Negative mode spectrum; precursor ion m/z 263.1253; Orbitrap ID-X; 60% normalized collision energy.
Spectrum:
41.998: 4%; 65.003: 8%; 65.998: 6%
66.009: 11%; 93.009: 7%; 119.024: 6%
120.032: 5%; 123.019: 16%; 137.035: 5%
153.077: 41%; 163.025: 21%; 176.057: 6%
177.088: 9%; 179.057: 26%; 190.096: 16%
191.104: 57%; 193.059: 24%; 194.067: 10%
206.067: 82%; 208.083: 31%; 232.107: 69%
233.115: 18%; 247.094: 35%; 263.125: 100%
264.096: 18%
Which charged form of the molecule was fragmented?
[M-H]-
Write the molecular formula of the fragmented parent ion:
C11H15N6O2-
What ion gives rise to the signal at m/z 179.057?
C7H7N4O2-
Which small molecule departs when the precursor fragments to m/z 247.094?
CH4
Best-fit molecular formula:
C11H16N6O2
Substructure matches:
methoxy, secondary amine, piperazine, pyrimidine
In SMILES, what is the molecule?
COCc1cc(=O)n2[nH]c(N3CCNCC3)nc2n1
